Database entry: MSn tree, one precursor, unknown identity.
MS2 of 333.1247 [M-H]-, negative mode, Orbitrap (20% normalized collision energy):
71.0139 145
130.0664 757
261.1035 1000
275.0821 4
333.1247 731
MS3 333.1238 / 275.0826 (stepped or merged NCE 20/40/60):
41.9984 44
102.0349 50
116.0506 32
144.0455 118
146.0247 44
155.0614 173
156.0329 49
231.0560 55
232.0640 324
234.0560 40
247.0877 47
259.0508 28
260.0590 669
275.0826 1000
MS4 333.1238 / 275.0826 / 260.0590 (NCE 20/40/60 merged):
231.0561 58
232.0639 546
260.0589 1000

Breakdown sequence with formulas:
C20H17N2O3-, minus C3H6O gives C17H11N2O2-, minus CH3 gives C16H8N2O2-
1. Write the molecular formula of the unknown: C20H18N2O3
2. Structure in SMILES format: c1(C)[nH]c2ccccc2c1C1c2ccccc2C(=O)N1CCC(=O)O
